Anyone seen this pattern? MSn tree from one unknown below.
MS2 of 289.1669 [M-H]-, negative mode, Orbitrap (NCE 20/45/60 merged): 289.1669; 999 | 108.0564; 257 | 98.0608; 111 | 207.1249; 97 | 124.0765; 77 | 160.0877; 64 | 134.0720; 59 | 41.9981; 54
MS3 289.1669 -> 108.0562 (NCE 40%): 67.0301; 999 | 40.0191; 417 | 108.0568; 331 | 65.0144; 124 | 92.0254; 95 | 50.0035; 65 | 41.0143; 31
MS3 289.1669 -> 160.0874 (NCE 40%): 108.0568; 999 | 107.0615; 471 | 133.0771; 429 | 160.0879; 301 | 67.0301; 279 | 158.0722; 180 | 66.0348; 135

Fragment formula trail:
C15H21N4O2- -(C10H15NO2)-> C5H6N3-
C15H21N4O2- -(C6H11NO2)-> C9H10N3-
formula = C15H22N4O2
smiles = Cc1nccc(NC2COCCC2NC(=O)C2CC2C)n1
name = 2-methyl-N-[(3S,4S)-3-[(2-methylpyrimidin-4-yl)amino]oxan-4-yl]cyclopropane-1-carboxamide
